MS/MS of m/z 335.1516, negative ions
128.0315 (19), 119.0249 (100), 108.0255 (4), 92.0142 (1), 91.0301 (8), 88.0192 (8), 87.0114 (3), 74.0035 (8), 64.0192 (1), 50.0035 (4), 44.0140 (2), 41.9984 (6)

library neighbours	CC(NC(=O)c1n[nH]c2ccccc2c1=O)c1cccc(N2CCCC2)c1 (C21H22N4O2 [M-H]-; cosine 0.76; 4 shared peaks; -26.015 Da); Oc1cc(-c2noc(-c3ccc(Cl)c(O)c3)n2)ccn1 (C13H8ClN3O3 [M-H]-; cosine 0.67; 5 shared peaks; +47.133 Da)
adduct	[M-H]-
candidate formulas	C12H25F4N2O2P (-0.3 ppm), C19H20N4O2 (+0.7 ppm), C11H21F5N4O2 (+1.2 ppm), C9H18F2N10O2 (+1.9 ppm), C18H24O6 (+4.7 ppm); 23 CHNOPSFCl formulas within 5 ppm
formula	C19H20N4O2
fragments	119.0249 C6H3N2O-, 91.0301 C5H3N2-, 88.0192 C6H2N-, 74.0035 C5N-, 41.9984 CNO-
groups	nitrile; urea; benzene ring; pyridine; piperidine
smiles	Cc1cccc(NC(=O)N2CCC(Oc3ncccc3C#N)CC2)c1
instrument	Orbitrap ID-X, MSn scans merged into one pseudo-MS2
collision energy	merged NCE 15/20/40/60
